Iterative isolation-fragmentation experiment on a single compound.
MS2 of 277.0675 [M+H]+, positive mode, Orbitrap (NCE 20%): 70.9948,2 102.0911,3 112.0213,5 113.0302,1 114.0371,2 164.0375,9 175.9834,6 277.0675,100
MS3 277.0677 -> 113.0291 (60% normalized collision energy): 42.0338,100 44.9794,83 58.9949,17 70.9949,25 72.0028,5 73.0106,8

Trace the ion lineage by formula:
C10H17N2O3S2+ -(C5H10NO3S)-> C5H7NS+
{"formula": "C10H16N2O3S2", "smiles": "COC1CCN(S(=O)(=O)c2sc(C)nc2C)C1"}
